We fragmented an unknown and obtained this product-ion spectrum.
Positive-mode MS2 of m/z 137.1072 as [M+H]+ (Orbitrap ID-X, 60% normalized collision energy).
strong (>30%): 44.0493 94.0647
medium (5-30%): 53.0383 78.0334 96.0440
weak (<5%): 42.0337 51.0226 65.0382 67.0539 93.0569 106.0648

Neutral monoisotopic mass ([M+H]+): 137.1072 - 1.0073 = 136.0999 Da
The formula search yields C8H12N2 as the only fit within 5 ppm (error -0.9 ppm; RDBE 4).
Candidate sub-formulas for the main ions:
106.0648 C7H8N+, loss of methylamine (CH5N)
94.0647 C6H8N+, loss of C2H5N
78.0334 C5H4N+, loss of C3H9N
44.0493 C2H6N+, loss of C6H7N
42.0337 C2H4N+, loss of C6H9N
Fragment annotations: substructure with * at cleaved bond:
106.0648 *CCc1ccccn1
94.0647 *Cc1ccccn1
78.0334 *c1ccccn1
Biosynthetic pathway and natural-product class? Alkaloids > Nicotinic acid alkaloids > Pyridine alkaloids
Where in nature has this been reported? Caenorhabditis elegans
The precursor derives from betahistine (C8H12N2), SMILES CNCCc1ccccn1.
